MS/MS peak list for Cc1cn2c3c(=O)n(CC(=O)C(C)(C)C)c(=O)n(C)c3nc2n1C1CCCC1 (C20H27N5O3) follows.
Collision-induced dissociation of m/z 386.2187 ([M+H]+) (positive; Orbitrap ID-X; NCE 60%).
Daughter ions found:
mz[83.024] = 32
mz[108.056] = 12
mz[122.071] = 8
mz[149.082] = 54
mz[161.082] = 9
mz[165.055] = 14
mz[175.061] = 14
mz[177.077] = 78
mz[188.093] = 12 (C9H10N5+)
mz[189.077] = 25
mz[204.088] = 11 (C9H10N5O+)
mz[220.083] = 52 (C9H10N5O2+)
mz[232.083] = 100 (C10H10N5O2+)
mz[288.146] = 8 (C14H18N5O2+)
mz[300.146] = 37 (C15H18N5O2+)
mz[318.156] = 20 (C15H20N5O3+)
